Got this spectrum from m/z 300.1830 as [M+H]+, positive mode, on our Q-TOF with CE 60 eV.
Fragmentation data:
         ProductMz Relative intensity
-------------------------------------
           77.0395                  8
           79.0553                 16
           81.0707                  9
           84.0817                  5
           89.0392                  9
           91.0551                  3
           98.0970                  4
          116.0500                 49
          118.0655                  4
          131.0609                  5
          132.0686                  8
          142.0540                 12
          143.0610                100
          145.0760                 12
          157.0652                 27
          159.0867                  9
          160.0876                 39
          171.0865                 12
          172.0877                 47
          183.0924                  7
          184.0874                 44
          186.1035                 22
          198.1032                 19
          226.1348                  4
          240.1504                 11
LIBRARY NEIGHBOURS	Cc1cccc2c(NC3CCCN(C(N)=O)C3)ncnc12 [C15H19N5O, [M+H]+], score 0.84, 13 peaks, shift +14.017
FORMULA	C16H21N5O
FRAGMENTS	186.1035 C11H12N3+, 184.0874 C11H10N3+, 172.0877 C10H10N3+, 160.0876 C9H10N3+, 143.0610 C9H7N2+
GROUPS	urea, benzene ring, piperidine, pyrimidine
SMILES	Cc1cccc2c(N3CCCCC3CNC(N)=O)ncnc12
NAME	{[1-(8-methylquinazolin-4-yl)piperidin-2-yl]methyl}urea
